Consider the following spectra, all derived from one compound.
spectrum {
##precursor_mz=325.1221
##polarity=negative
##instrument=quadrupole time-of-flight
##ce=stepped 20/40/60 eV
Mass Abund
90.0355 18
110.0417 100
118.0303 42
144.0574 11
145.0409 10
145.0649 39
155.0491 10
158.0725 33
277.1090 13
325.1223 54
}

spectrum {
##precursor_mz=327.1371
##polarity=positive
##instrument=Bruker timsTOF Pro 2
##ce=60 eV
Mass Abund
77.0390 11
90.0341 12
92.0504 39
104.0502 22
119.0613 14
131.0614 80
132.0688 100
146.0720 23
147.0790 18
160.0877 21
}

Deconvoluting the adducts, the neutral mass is 326.1294 from 325.1221 as [M-H]-, 326.1298 from 327.1371 as [M+H]+.
Neutral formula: C16H15FN6O
Top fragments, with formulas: from the [M+H]+ precursor, 90.0341 C6H4N+; 77.0390 C6H5+
Predicted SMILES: Cc1nnnn1-c1cccc(NCC(=O)Nc2ccccc2F)c1
